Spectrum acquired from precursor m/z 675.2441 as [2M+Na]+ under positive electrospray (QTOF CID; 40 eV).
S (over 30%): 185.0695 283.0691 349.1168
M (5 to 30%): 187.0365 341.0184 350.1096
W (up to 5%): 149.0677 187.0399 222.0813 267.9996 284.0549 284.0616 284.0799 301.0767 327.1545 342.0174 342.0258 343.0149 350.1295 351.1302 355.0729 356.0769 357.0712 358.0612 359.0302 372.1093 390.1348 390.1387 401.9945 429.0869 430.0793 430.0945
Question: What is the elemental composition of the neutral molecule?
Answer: C18H18N2O4
Question: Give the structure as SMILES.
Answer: CCOc1ccc(C#N)cc1NC(=O)C1C2C=CC(C2)C1C(=O)O
Question: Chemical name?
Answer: 3-[(5-cyano-2-ethoxyphenyl)carbamoyl]bicyclo[2.2.1]hept-5-ene-2-carboxylic acid
